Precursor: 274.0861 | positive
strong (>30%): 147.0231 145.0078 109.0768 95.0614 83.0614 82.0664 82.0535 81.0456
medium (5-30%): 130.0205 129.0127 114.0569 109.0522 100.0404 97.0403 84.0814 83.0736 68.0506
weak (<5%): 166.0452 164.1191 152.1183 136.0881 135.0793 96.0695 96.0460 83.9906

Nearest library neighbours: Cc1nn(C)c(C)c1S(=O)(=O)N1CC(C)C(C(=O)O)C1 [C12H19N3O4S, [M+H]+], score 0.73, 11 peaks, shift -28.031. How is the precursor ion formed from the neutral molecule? [M+H]+. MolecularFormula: C10H15N3O4S. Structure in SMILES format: CCN(C1(C(=O)O)CC1)S(=O)(=O)c1cnn(C)c1. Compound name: 1-(N-ethyl-1-methyl-1H-pyrazole-4-sulfonamido)cyclopropane-1-carboxylic acid. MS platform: Bruker timsTOF Pro 2. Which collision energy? 40 eV. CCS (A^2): 159.3.
